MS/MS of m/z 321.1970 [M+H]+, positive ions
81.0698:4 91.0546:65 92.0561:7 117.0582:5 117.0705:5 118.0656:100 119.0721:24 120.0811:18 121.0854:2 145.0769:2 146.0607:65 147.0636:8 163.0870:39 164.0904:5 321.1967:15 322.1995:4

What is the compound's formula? C21H24N2O. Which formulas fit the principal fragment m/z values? 163.0870 C9H11N2O+; 146.0607 C9H8NO+; 120.0811 C8H10N+; 118.0656 C8H8N+; 91.0546 C7H7+. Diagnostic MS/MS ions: 91.0546 = benzyl/tropylium. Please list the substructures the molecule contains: amide; benzene ring; pyridine. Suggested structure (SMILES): c1cccc(CC2CCCC2NC(=O)C2CC2c2cccnc2)c1. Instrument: Bruker timsTOF Pro 2. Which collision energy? 40 eV. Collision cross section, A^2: 183.2.
